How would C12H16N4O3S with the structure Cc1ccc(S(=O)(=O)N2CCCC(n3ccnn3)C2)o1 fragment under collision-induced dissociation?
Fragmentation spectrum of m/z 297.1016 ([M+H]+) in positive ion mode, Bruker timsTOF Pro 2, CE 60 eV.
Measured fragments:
Big peaks, > 30 % at m/z 97.0290.
Mid-size peaks, 5–30 % at m/z 69.0345 [C4H5O+]	82.0658 [C5H8N+]	144.9959 [C5H5O3S+].
Small peaks, ≤ 5 % at m/z 80.0507 [C5H6N+]	81.0341 [C5H5O+]	84.0817 [C5H10N+]	93.0580	94.0652	95.0495	108.0452.
CCS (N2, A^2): 166.7
